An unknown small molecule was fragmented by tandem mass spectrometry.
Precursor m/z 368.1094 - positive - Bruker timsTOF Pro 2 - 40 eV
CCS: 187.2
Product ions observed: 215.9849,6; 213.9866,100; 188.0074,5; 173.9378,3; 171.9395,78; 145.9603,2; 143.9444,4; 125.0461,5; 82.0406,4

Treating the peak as [M+H]+ leaves a neutral of 368.1094 - 1.0073 = 367.1021 Da.
Allowing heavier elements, C15H22BrN5O fits at +3.7 ppm (RDBE 7).
How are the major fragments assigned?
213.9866 C8H9BrNO+, loss of C7H14N4
188.0074 C7H11BrN+, loss of C8H12N4O
171.9395 C5H3BrNO+, loss of C10H20N4
143.9444 C4H3BrN+, loss of C11H20N4O
125.0461 C4H5N4O+, loss of C11H18BrN
82.0406 C3H4N3+, loss of C12H19BrN2O
Likely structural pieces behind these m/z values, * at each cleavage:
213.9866 *C(=O)c1cc(Br)cn1C(C)C
188.0074 *c1cc(Br)cn1C(C)C
171.9395 *C(=O)c1cc(Br)cn1*
143.9444 *c1cc(Br)cn1*
Solution: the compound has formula C15H22BrN5O and SMILES CC(C)n1cc(Br)cc1C(=O)NCc1ncnn1C(C)(C)C.
